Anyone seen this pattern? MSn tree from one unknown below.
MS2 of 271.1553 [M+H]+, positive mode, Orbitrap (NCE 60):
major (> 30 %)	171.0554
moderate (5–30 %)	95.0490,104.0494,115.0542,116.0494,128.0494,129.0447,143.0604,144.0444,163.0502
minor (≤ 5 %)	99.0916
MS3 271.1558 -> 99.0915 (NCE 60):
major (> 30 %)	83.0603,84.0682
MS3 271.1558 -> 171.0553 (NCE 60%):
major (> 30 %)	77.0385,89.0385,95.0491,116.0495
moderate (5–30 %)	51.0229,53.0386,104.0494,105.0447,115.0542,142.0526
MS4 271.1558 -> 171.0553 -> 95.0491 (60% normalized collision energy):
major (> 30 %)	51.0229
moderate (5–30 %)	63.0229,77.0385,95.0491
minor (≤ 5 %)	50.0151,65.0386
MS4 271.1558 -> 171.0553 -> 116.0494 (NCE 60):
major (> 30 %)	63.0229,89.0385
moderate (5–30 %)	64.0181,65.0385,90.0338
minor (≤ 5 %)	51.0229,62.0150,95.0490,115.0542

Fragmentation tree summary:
C15H19N4O+ -(C10H8N2O)-> C5H11N2+
C15H19N4O+ -(C5H12N2)-> C10H7N2O+ -(C4N2)-> C6H7O+
C15H19N4O+ -(C5H12N2)-> C10H7N2O+ -(C2HNO)-> C8H6N+
Formula	C15H18N4O
Smiles	CC1CN(C(=O)c2cnn(-c3ccccc3)c2)CCN1
